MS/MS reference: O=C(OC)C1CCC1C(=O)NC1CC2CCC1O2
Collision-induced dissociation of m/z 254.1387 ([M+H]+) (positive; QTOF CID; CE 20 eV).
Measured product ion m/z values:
# below 5%
79.054,97.065,204.102,254.140
# 5-30%
113.060,126.055,141.055
# above 30% of base peak
222.113
